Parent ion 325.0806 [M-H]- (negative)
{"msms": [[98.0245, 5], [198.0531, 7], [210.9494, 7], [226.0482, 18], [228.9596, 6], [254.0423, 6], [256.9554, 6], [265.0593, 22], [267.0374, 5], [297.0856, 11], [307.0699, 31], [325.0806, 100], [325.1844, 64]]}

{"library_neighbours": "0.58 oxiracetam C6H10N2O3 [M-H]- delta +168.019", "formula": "C15H13F3N2O3", "fragments": "307.0699 C15H10F3N2O2-; 297.0856 C14H12F3N2O2-; 265.0593 C13H8F3N2O-", "instrument": "Orbitrap ID-X", "collision_energy": "20% (normalized)"}
